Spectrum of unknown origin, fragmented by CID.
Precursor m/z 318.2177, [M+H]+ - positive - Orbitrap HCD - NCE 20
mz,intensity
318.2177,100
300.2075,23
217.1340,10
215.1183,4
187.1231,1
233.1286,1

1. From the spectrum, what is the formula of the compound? C18H27N3O2
2. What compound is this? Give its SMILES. C1CC(C(=O)N2CCCCC2)CCN1c1cccc(C(C)O)n1
